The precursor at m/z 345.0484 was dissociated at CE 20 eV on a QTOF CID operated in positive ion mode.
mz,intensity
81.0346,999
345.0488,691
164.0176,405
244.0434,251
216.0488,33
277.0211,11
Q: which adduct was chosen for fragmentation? [M+H]+
Write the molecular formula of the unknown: C15H12N4O2S2
Can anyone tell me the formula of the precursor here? C15H13N4O2S2+
Mass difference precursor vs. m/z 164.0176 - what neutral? C7H7N3OS
Total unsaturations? 12
Write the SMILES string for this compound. c1coc(Cn2cnnc2SCc2csc(-c3ccoc3)n2)c1
